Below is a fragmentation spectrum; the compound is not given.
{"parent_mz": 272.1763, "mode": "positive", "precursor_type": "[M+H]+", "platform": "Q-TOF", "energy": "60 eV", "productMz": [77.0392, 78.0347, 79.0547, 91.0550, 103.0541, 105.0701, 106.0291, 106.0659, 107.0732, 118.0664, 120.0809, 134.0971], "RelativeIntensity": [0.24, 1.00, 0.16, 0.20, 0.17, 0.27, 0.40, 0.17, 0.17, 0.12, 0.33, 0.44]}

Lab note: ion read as [M+H]+, so M = 272.1763 - 1.0073 = 271.1690 Da.
8 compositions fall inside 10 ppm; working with C16H21N3O (+2.1 ppm; RDBE 8).
Explained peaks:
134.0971 C9H12N+, loss of C7H10N2O
120.0809 C8H10N+, loss of C8H12N2O
106.0291 C6H4NO+, loss of C10H18N2
105.0701 C8H9+, loss of C8H13N3O
91.0550 C7H7+, loss of C9H15N3O
78.0347 C5H4N+, loss of C11H18N2O
77.0392 C6H5+, loss of C10H17N3O; phenyl
Possible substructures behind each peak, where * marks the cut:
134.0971 *CN(C)c1cccc(C)c1
120.0809 *N(C)c1cccc(C)c1
106.0291 *Cc1ccc(C(*)=O)[nH]1
91.0550 *c1cccc(C)c1
Assigned: N,N-dimethyl-5-{[methyl(3-methylphenyl)amino]methyl}-1H-pyrrole-2-carboxamide / C16H21N3O / Cc1cccc(N(C)Cc2ccc(C(=O)N(C)C)[nH]2)c1
